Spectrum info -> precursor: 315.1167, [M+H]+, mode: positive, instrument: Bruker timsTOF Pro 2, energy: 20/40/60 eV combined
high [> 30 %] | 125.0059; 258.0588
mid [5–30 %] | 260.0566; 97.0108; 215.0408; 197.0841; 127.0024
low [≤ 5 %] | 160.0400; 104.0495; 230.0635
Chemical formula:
C17H18N2O2S
Identify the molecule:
N-[5-(cyclopropylcarbamoyl)-2-methylphenyl]-3-methylthiophene-2-carboxamide
Which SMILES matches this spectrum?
Cc1ccc(C(=O)NC2CC2)cc1NC(=O)c1sccc1C
